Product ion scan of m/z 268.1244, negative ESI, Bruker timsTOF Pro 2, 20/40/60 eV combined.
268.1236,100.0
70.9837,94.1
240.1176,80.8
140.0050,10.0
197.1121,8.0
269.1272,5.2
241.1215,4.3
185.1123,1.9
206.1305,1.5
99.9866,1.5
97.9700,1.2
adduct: [M-H]-
neutral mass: 269.1310
formula: C11H19N5OS
smiles: CC(C)C1CN(C)CCN1C(=O)Nc1cnns1
